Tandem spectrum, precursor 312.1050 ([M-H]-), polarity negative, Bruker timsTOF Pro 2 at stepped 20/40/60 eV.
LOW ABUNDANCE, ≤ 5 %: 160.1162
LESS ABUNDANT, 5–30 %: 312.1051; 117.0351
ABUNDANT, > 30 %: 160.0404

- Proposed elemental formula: C18H16FNO3
- Top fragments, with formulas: 160.0404 C9H6NO2-, 117.0351 C8H5O-
- What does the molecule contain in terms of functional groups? amide, alcohol, benzene ring, furan, aryl fluoride
- In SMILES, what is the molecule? O=C(NCC(CO)c1ccc(F)cc1)c1coc2ccccc12
